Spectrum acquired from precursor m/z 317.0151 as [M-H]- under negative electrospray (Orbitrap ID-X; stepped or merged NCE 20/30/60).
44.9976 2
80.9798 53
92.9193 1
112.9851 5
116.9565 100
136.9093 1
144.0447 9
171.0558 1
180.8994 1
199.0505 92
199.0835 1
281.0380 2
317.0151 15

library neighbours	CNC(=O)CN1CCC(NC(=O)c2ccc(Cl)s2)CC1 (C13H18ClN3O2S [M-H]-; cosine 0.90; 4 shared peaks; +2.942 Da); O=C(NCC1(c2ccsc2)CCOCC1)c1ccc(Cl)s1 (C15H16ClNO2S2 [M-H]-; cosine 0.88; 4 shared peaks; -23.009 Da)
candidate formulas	C15H11ClN2O2S (-1.9 ppm), C9H10ClF3N2O5 (-2.1 ppm), C8H11ClN8S2 (-4.0 ppm); 45 CHNOPSFCl formulas within 5 ppm
formula	C15H11ClN2O2S
rdbe	11
smiles	O=C(NCc1ccnc(-c2ccco2)c1)c1ccc(Cl)s1
